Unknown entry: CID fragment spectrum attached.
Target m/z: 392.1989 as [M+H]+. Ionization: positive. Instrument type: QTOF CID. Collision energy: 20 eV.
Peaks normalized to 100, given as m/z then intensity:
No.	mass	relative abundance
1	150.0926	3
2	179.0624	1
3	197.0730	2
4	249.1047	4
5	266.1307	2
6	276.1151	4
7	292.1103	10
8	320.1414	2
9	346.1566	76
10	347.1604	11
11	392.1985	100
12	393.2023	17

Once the [M+H]+ adduct is accounted for, M = 392.1989 - 1.0073 = 391.1916 Da.
Note: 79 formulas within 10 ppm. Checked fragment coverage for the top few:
C21H30NO4P +1.0 ppm, 87%
C20H26FN3O4 +2.3 ppm, 87%
C10H24F3N9O4 +3.3 ppm, 84%
C16H25N9OS +3.4 ppm, 87%
C12H30FN5O6S +3.9 ppm, 85%
Fragment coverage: C20H26FN3O4 equals C21H30NO4P. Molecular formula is C20H26FN3O4 (+2.3 ppm, RDBE 9).
Fragment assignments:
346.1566 C18H21FN3O3+, loss of ethanol (C2H6O)
292.1103 C14H15FN3O3+, loss of C6H12O
276.1151 C14H15FN3O2+, loss of C6H12O2
249.1047 C13H14FN2O2+, loss of C7H13NO2
This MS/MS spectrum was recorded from N(CC1(C)CN(c2nc3c(F)cccc3o2)CCO1)C(=O)C(OCC)C1CC1, which has the formula C20H26FN3O4.
